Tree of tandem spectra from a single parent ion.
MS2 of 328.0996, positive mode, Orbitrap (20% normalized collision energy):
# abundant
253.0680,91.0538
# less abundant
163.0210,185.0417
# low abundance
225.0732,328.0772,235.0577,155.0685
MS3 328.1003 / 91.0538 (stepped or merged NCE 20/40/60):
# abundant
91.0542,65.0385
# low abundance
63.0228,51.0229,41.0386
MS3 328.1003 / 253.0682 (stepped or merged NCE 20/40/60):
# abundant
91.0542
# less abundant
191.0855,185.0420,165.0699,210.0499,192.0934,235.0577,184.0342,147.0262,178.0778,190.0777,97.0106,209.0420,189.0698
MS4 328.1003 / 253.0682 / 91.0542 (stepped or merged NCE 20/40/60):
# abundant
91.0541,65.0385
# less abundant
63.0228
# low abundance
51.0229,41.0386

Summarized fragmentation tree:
C18H18NO3S+, minus C11H11NO3S gives C7H7+
Ion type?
[M+H]+
Determine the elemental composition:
C18H17NO3S
Propose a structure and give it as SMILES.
O=C(COCc1ccccc1)NCc1cc(-c2ccoc2)cs1
